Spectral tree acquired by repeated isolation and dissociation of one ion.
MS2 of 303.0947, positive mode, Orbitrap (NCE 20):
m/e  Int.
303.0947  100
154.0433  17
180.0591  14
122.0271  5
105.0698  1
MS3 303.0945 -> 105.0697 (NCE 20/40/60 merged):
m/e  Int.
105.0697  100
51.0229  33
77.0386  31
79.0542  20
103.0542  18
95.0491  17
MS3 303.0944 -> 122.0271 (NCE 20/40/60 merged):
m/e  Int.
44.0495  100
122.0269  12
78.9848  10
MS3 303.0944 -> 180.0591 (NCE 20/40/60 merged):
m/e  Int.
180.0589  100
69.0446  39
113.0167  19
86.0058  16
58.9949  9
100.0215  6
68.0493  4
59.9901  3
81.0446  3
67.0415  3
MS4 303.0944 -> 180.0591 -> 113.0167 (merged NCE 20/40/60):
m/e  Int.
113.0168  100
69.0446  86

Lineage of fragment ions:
C11H19N4O2S2+ -(C8H11N3S)-> C3H8NO2S+
C11H19N4O2S2+ -(C3H9NO2S)-> C8H10N3S+ -(C4H5N)-> C4H5N2S+
Adduct: [M+H]+
Formula: C11H18N4O2S2
Smiles: CN(CC1CN(c2nc(C3CC3)ns2)C1)S(C)(=O)=O
